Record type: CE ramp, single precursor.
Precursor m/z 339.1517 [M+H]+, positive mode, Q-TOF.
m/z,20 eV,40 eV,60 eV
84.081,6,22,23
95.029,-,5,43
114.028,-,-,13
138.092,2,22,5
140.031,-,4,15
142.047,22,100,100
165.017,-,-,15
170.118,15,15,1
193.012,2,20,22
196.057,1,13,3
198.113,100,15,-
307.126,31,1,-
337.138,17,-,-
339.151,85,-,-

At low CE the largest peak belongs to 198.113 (C10H16NO3+); by high CE, 142.047 (C7H6F2N+) is largest.
{"fragments": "307.126 C16H17F2N2O2+; 198.113 C10H16NO3+; 196.057 C10H8F2NO+; 170.118 C9H16NO2+; 165.017 C9H3F2O+; 142.047 C7H6F2N+; 140.031 C7H4F2N+; 138.092 C8H12NO+", "formula": "C17H20F2N2O3", "smiles": "COC1CCN(C(=O)C2CC(=O)N(c3ccc(F)cc3F)C2)CC1"}
